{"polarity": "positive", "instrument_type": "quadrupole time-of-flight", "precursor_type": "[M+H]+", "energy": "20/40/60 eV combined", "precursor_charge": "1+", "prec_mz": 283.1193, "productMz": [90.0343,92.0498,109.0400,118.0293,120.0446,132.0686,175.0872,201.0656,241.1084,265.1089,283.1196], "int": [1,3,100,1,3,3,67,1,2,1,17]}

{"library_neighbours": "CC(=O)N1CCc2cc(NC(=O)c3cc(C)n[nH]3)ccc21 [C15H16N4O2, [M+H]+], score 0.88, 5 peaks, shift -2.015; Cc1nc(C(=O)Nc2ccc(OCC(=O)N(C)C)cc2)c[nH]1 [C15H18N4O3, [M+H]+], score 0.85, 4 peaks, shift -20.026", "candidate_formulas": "C12H23FO2S2 (-1.2 ppm), C15H14N4O2 (+1.2 ppm), C12H18ClF3N2 (+3.4 ppm), C9H19ClN4O4 (+9.0 ppm), C13H13F3N4 (+9.9 ppm); 27 CHNOPSFCl formulas within 10 ppm", "formula": "C15H14N4O2", "fragments": "175.0872 C10H11N2O+, 109.0400 C5H5N2O+, 92.0498 C6H6N+", "smiles": "Cc1cc(C(=O)Nc2cccc(-c3ncc(C)o3)c2)[nH]n1"}
